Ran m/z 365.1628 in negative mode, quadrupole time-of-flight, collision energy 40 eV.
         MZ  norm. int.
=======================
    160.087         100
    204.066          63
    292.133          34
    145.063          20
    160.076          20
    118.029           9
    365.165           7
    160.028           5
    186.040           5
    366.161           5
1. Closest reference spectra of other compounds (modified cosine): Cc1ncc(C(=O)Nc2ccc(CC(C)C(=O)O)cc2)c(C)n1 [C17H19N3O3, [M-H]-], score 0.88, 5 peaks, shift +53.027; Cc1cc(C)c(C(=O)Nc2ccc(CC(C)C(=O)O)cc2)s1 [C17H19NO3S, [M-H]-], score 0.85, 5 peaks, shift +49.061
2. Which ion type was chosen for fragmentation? [M-H]-
3. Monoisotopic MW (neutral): 366.1692
4. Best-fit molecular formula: C20H22N4O3
5. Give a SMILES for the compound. c12c(C(=O)Nc3ccc(CC(C)C(=O)O)cc3)cc(C)nc1n(C)nc2C
6. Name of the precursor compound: 2-methyl-3-(4-{1,3,6-trimethyl-1H-pyrazolo[3,4-b]pyridine-4-amido}phenyl)propanoic acid
